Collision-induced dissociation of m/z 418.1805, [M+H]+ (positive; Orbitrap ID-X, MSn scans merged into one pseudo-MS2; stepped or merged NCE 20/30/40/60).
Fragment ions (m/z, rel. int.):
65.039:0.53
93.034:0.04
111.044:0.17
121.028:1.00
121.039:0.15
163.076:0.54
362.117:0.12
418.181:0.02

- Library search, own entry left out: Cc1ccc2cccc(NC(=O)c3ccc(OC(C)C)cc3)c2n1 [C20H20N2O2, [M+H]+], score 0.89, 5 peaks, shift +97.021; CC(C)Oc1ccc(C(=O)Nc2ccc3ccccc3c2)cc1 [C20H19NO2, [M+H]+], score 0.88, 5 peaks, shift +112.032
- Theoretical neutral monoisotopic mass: 417.1722
- Formulas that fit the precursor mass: C22H23N7S (-0.8 ppm), C21H27N3O4S (+2.4 ppm), C19H24FN7OS (-3.6 ppm); 66 CHNOPSFCl formulas within 5 ppm
- Chemical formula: C21H27N3O4S
- Composition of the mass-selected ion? C21H28N3O4S+
- Key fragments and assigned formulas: 163.076 C10H11O2+; 121.028 C7H5O2+; 65.039 C5H5+
- Please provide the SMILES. CC(C)Oc1ccc(C(=O)Nc2nc3c(s2)CN(C(=O)OC(C)(C)C)CC3)cc1
- Chemical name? autogramin-2
